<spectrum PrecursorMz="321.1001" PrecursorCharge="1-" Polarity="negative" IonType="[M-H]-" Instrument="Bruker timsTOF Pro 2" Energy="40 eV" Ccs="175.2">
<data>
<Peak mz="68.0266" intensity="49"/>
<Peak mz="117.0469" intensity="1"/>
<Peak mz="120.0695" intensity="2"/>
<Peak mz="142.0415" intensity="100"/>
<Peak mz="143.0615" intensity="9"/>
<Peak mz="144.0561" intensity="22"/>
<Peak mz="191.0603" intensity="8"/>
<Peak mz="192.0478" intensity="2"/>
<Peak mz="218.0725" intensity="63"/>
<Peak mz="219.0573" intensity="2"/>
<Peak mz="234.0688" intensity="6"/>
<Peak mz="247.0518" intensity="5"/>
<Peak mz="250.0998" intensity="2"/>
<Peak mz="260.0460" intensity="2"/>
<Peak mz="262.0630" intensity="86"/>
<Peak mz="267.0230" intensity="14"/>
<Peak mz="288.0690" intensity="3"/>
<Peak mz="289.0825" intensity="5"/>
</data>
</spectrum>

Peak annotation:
288.0690 C16H8N4O2-; 142.0415 C8H4N3-; 68.0266 C2H2N3-
Formula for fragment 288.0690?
C16H8N4O2-
Which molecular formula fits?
C17H14N4O3
Suggested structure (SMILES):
COC(=O)c1ccccc1NC(=O)c1cccc(-n2cncn2)c1
